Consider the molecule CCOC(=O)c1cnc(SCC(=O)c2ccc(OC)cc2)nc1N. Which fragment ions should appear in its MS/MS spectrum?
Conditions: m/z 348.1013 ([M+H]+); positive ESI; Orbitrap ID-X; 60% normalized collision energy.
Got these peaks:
95.024;5
95.049;7
111.001;13
121.065;37
125.060;6
135.044;100
166.007;7
184.018;23
